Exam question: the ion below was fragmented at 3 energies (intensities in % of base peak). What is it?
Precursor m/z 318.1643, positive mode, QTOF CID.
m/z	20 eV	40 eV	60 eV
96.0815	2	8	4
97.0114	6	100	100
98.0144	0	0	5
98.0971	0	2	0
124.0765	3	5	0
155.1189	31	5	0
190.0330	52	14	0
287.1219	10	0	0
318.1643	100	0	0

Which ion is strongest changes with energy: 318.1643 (C17H24N3OS+) at the low end, 97.0114 (C5H5S+) at the high end.
1. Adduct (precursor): [M+H]+
2. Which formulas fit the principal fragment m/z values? 287.1219 C16H19N2OS+; 190.0330 C10H8NOS+; 155.1189 C8H15N2O+; 97.0114 C5H5S+
3. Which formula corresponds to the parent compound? C17H23N3OS
4. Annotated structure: CNCC1CCCN(C(=O)c2cccn2Cc2cccs2)C1
